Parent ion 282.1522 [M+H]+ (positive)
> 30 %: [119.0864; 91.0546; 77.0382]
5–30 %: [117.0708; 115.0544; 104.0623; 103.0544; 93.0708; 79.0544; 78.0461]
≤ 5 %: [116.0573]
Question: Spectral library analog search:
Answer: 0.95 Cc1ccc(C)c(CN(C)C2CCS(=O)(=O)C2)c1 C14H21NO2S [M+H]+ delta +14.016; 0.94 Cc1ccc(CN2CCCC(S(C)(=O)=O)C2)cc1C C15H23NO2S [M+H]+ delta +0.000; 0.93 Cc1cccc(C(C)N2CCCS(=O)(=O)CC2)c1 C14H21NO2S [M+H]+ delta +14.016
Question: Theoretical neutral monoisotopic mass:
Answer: 281.1449
Question: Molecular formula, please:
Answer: C15H23NO2S
Question: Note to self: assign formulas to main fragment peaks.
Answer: 119.0864 C9H11+; 104.0623 C8H8+; 103.0544 C8H7+; 79.0544 C6H7+; 77.0382 C6H5+
Question: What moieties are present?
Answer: sulfonamide, benzene ring
Question: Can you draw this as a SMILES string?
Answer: Cc1cc(C)c(S(=O)(=O)N(C)C(C)C2CC2)c(C)c1
Question: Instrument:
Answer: Bruker timsTOF Pro 2
Question: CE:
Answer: 60 eV
Question: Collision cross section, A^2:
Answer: 159.1
